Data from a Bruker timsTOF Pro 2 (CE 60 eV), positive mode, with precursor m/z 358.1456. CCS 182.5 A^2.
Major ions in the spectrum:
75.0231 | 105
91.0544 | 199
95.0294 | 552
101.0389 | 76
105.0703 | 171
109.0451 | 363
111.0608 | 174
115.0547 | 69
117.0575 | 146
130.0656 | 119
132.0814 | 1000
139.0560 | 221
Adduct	[M+H]+
Neutral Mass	357.1376
Precursor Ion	C20H21FNO4+
Fragments	139.0560 C8H8FO+, 109.0451 C7H6F+, 95.0294 C6H4F+
Formula	C20H20FNO4
Rdbe	11
Groups	ester, amide, methoxy, benzene ring, aryl fluoride
Smiles	COC(=O)C1c2ccccc2CCN1C(=O)C(C)Oc1cccc(F)c1
